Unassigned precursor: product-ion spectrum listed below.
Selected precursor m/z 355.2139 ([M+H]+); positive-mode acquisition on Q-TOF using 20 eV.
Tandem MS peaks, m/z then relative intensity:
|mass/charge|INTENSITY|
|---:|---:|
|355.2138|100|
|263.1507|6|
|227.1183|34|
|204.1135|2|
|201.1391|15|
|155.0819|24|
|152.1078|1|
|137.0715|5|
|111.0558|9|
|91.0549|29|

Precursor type [M+H]+; M(neutral) = 355.2139 - 1.0073 = 354.2066 Da.
For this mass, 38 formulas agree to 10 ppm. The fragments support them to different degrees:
C17H27FN4O3 -0.3 ppm, 73%
C20H26N4O2 +3.0 ppm, 100%
C15H27ClN8 +5.4 ppm, 73%
C13H23FN10O +7.3 ppm, 81%
Result: C20H26N4O2 explains the most MS/MS signal at +3.0 ppm, RDBE 10.
Main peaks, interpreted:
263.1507 C13H19N4O2+, loss of toluene (C7H8)
227.1183 C14H15N2O+, loss of C6H12N2O
201.1391 C13H17N2+, loss of C7H10N2O2
155.0819 C7H11N2O2+, loss of C13H16N2
137.0715 C7H9N2O+, loss of C13H18N2O
111.0558 C5H7N2O+, loss of C15H20N2O
91.0549 C7H7+, loss of C13H20N4O2; benzyl/tropylium
Substructures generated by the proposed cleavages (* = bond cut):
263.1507 *N1CCOC2CN(C(=O)c3cc(CC)nn3C)CC21
155.0819 *C(=O)N1CC2OCCN(*)C2C1
137.0715 *C(=O)c1cc(CC)nn1C
111.0558 *C(=O)c1cc(*)nn1C
What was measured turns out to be CCc1cc(C(=O)N2CC3OCCN(Cc4ccccc4)C3C2)n(C)n1, i.e. C20H26N4O2.
